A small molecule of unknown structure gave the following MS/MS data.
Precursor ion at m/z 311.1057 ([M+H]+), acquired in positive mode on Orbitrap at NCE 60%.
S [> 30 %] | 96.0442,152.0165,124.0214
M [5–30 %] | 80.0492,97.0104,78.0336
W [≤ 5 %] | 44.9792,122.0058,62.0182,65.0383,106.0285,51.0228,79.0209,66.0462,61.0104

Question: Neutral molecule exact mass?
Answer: 310.0987
Question: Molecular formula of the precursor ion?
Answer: C14H19N2O4S+
Question: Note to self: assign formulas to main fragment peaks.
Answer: 152.0165 C7H6NOS+; 124.0214 C6H6NS+; 96.0442 C5H6NO+; 80.0492 C5H6N+; 78.0336 C5H4N+
Question: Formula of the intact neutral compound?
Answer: C14H18N2O4S
Question: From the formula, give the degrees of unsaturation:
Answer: 7
Question: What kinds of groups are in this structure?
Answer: ester; amide; methoxy; thioether; pyridine; pyrrolidine
Question: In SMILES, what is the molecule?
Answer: COC(=O)C1CC(OC)CN1C(=O)c1cccnc1SC
Question: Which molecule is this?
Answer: methyl 4-methoxy-1-(2-(methylthio)nicotinoyl)pyrrolidine-2-carboxylate
